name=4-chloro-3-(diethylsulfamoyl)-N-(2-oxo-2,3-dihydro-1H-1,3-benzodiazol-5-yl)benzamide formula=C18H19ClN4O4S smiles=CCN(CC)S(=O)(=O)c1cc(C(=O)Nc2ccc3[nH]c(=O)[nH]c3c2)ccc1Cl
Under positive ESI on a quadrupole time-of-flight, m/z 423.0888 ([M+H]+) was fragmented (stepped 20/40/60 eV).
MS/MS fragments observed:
LARGE (>30%) | 260.0222 / 286.0380 [C14H9ClN3O2+] / 423.0883 [C18H20ClN4O4S+]
MEDIUM (5-30%) | 137.9871
